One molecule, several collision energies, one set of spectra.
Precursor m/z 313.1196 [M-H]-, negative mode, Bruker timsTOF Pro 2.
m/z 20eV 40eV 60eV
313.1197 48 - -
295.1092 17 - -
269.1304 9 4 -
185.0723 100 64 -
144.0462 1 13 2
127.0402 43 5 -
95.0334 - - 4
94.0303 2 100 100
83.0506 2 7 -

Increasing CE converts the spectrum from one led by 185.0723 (C11H9N2O-) to one led by 94.0303 (C5H4NO-).
Proposed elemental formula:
C17H18N2O4
In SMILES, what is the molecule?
c1(Oc2ccncc2)cccc(NC(=O)CC(C)(C)C(=O)O)c1
What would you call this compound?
2,2-dimethyl-3-{[3-(pyridin-4-yloxy)phenyl]carbamoyl}propanoic acid
